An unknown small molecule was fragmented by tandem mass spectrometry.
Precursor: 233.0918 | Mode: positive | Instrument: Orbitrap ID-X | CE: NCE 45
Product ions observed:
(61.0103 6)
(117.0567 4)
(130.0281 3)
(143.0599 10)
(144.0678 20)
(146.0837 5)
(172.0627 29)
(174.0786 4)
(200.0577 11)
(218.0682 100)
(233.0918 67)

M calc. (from [M+H]+): 233.0918 - 1.0073 = 232.0845 Da
Got 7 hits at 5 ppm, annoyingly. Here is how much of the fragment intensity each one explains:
C10H14F2N2S -0.2 ppm, 60%
C12H12N2O3 -1.2 ppm, 97%
C9H16ClF3O +1.5 ppm, 58%
C8H16F3O2P +2.3 ppm, 52%
C6H13N6O2P +3.3 ppm, 36%
m/z 172.0627 is explained by C12H12N2O3 as C10H8N2O+; no subformula of C10H14F2N2S matches it.
C12H12N2O3 is favoured by the fragmentation data (-1.2 ppm; RDBE 8).
Which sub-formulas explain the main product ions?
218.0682 C11H10N2O3+, loss of CH3
200.0577 C11H8N2O2+, loss of CH5O
174.0786 C10H10N2O+, loss of C2H3O2
172.0627 C10H8N2O+, loss of C2H5O2
146.0837 C9H10N2+, loss of C3H3O3
144.0678 C9H8N2+, loss of C3H5O3
143.0599 C9H7N2+, loss of C3H6O3
130.0281 C8H4NO+, loss of C4H9NO2
117.0567 C8H7N+, loss of C4H6NO3
Correct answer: c1cc(C(=O)O)cc2c1N1CCCC1C(=O)N2 with formula C12H12N2O3
Class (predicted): Organic acids and derivatives > Carboxylic acids and derivatives
